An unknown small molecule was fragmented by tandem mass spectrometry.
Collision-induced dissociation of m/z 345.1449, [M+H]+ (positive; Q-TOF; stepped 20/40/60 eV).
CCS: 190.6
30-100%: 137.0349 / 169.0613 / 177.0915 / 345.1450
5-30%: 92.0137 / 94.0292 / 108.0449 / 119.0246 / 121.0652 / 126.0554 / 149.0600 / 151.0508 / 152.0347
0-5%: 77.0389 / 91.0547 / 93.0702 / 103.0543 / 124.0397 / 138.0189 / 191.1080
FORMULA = C18H20N2O5
SMILES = CCOc1ccc2c(c1)C(NC(=O)c1c[nH]c(=O)cc1OC)CCO2
